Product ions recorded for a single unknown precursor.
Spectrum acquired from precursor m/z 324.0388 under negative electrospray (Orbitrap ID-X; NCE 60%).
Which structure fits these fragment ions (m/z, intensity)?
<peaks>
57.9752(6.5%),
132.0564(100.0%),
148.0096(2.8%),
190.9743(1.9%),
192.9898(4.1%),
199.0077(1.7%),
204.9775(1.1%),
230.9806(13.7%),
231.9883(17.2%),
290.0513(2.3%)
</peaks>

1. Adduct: [M-H]-
2. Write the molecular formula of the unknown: C15H11N5S2
3. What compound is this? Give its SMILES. Cc1ccncc1Nc1nc(-c2ccc3nsnc3c2)cs1
